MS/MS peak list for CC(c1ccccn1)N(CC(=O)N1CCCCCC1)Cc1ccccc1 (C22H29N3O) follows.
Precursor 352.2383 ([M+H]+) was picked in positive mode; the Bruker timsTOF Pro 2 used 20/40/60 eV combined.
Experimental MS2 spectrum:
tall (over 30%): 91.055	106.066	225.139	352.239. medium (5 to 30%): 78.035	100.113	120.081	121.077	247.181. short (up to 5%): 196.113	253.134.
